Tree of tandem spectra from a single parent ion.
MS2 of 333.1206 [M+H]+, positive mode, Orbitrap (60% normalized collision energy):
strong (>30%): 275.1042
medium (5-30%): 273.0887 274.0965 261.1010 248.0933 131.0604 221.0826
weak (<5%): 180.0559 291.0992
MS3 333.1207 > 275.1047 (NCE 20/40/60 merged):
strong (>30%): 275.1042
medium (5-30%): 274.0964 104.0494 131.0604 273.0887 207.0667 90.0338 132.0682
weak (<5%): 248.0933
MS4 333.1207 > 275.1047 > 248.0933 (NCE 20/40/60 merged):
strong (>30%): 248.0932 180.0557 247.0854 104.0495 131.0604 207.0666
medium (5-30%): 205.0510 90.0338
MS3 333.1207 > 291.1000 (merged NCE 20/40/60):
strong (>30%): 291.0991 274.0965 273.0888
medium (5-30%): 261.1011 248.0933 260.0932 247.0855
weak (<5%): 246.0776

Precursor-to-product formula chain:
C16H13N8O+ -(CH2N2O)-> C15H11N6+ -(CHN)-> C14H10N5+
C16H13N8O+ -(CH2N2)-> C15H11N6O+
What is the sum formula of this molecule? C16H12N8O. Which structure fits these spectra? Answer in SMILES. Cc1nc2ccc(-n3c(-c4nonc4N)nc4cnccc43)cc2[nH]1.
